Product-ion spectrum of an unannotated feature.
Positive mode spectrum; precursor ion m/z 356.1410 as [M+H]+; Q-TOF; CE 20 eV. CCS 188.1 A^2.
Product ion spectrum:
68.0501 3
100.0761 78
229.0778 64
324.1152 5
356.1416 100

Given [M+H]+, one obtains M = 356.1410 - 1.0073 = 355.1337 Da.
Of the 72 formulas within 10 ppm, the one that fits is C19H18FN3O3 (+1.4 ppm, RDBE 12).
Fragment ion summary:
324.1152 C18H15FN3O2+, loss of methanol (CH4O)
229.0778 C13H10FN2O+, loss of C6H9NO2
100.0761 C5H10NO+, loss of C14H9FN2O2
Parts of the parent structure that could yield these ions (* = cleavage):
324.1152 *C1CNC(C(=O)Nc2ccc3nc(-c4ccc(F)cc4)oc3c2)C1
229.0778 *Nc1ccc2nc(-c3ccc(F)cc3)oc2c1
100.0761 *C1CC(OC)CN1
These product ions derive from COC1CNC(C(=O)Nc2ccc3nc(-c4ccc(F)cc4)oc3c2)C1, molecular formula C19H18FN3O3.
